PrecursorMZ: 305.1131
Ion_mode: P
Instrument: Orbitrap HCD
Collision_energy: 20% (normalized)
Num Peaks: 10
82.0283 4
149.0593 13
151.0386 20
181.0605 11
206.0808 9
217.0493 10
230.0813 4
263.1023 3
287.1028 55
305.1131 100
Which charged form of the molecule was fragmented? [M+H]+
Enter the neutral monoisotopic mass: 304.1059
Which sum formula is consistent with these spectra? C15H16N2O5
Which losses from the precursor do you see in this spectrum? H2O (water) to 287.1028
Notes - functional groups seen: ketone, methoxy, benzene ring, pyrimidine
Candidate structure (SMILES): c1(=O)n(C)c(Oc2cc(OC)ccc2C(C)=O)cc(=O)n1C
What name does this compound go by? 6-(2-acetyl-5-methoxyphenoxy)-1,3-dimethyl-2,4(1H,3H)-pyrimidinedione
